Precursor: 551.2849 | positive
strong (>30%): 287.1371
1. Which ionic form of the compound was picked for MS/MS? [2M+Na]+
2. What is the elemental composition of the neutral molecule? C14H20N2O3
3. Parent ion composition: C28H40N4NaO6+
4. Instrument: Bruker timsTOF Pro 2
5. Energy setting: 20/40/60 eV combined
6. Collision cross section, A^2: 231.0
